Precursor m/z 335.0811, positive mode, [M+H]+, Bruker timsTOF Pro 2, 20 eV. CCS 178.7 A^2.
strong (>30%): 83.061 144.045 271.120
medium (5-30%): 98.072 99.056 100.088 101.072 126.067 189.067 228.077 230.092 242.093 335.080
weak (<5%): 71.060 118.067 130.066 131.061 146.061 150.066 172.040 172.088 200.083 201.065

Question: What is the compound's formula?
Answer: C14H14N4O4S
Question: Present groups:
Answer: sulfonamide; benzene ring
Question: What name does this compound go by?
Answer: N,N-dimethyl-1-[5-(3-phenyl-1,2-oxazol-5-yl)-1,2,4-oxadiazol-3-yl]methanesulfonamide
Question: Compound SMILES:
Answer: CN(C)S(=O)(=O)Cc1noc(-c2cc(-c3ccccc3)no2)n1
